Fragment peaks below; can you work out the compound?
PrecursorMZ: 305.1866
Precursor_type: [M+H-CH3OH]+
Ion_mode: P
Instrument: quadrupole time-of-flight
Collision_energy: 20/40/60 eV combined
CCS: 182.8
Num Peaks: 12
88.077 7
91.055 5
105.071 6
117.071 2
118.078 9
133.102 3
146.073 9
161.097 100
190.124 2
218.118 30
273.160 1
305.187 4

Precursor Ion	C17H25N2O3+
Formula	C18H28N2O4
Rdbe	6
Smiles	COC(OC)C(C)NC(=O)CNC(=O)c1ccc(C(C)(C)C)cc1
